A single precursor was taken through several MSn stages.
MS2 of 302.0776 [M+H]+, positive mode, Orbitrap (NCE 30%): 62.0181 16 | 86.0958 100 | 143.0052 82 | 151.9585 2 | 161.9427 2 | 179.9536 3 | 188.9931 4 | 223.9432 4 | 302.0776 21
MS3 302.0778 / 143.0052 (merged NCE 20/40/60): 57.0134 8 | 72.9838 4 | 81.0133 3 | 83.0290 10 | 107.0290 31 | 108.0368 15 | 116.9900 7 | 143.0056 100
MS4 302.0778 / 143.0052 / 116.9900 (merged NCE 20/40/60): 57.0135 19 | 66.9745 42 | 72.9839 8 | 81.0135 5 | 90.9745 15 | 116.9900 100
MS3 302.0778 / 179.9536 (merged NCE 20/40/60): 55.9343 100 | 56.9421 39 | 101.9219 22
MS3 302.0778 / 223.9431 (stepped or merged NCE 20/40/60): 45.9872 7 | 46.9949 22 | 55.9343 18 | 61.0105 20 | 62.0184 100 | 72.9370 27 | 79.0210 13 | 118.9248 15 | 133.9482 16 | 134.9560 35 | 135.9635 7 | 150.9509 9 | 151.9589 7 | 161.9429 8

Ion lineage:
C14H18ClFNOS+, minus C7H13NOS gives C7H5ClF+, minus C2H2 gives C5H3ClF+
1. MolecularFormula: C14H17ClFNOS
2. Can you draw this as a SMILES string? O=C(CSCc1c(F)cccc1Cl)N1CCCCC1
3. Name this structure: 1-{[(2-chloro-6-fluorobenzyl)sulfanyl]acetyl}piperidine
